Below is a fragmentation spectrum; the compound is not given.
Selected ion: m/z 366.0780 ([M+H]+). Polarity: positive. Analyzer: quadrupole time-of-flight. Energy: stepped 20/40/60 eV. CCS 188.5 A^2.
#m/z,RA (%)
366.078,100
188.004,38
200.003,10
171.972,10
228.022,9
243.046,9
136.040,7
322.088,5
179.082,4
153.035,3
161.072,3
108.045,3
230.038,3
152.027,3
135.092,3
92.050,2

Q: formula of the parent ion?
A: C17H18Cl2N3O2+
Q: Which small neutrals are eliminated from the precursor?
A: CO2 (carbon dioxide) to 322.088
Q: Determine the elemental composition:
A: C17H17Cl2N3O2
Q: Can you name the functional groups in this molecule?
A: carboxylic acid; tertiary amine; aniline nitrogen; benzene ring; pyridine; piperazine; aryl chloride
Q: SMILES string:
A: O=C(O)c1cccnc1CN1CCN(c2ccc(Cl)c(Cl)c2)CC1
